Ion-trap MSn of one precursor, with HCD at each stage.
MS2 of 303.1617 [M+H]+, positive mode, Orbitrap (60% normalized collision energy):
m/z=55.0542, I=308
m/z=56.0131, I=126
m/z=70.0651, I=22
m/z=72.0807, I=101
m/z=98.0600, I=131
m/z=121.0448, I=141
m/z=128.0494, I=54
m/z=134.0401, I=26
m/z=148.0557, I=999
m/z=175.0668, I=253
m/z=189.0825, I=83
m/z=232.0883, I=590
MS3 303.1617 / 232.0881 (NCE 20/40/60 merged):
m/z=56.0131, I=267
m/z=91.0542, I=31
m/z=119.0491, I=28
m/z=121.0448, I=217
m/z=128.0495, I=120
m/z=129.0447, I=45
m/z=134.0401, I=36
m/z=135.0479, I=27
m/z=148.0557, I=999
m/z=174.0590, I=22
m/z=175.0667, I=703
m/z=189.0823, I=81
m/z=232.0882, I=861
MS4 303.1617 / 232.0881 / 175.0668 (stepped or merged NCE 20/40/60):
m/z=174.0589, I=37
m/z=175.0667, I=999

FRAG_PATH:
C16H20FN4O+, minus C4H9N gives C12H11FN3O+, minus C2H3NO gives C10H8FN2+
Assigned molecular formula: C16H19FN4O. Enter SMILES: Cc1nccn1-c1ccc(F)cc1CNC(=O)N1CCCC1.
